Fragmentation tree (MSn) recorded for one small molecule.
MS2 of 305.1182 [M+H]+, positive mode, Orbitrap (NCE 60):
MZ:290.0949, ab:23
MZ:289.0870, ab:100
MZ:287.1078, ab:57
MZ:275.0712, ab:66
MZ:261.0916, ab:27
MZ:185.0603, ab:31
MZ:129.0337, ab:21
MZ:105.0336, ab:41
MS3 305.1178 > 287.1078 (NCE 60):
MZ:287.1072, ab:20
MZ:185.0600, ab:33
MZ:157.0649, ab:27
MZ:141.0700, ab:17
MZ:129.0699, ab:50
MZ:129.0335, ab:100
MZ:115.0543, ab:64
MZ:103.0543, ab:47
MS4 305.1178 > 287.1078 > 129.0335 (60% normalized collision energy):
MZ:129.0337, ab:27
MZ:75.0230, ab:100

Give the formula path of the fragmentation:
C20H17O3+ -(H2O)-> C20H15O2+
{"formula": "C20H16O3", "np_class": "Shikimates and Phenylpropanoids / Flavonoids / Flavones", "smiles": "c1cc2c(c3oc(-c4ccccc4)cc(=O)c13)C=CC(C)(C)O2", "name": "8,8-Dimethyl-2-phenyl-4H,8H-benzo(1,2-b:3,4-b')dipyran-4-one", "reported_from": "Lonchocarpus subglaucescens"}
